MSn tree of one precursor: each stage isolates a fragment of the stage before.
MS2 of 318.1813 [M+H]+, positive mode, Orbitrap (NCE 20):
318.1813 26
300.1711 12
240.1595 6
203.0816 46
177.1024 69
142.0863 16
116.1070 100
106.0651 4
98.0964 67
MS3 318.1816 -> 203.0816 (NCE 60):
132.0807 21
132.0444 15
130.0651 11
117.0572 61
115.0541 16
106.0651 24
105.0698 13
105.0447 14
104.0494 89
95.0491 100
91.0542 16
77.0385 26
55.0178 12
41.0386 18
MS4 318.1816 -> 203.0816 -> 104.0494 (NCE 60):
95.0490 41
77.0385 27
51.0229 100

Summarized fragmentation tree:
C17H24N3O3+ -(C6H13NO)-> C11H11N2O2+ -(C4H5NO2)-> C7H6N+
Formula	C17H23N3O3
Smiles	CC1(O)CCCN(C(=O)NC2CCN(c3ccccc3)C2=O)C1
